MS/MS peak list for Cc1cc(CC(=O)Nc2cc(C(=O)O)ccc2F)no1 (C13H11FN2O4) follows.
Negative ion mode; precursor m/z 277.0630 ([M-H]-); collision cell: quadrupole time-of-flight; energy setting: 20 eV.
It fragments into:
FAINT [below 5%]: 81.022 [C4H3NO-] 257.056 [C13H9N2O4-]
MODERATE [5-30%]: 154.031 [C7H5FNO2-] 213.067 [C12H9N2O2-] 277.064 [C13H10FN2O4-]
INTENSE [above 30% of base peak]: 96.046 [C5H6NO-]
CCS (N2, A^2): 159.3
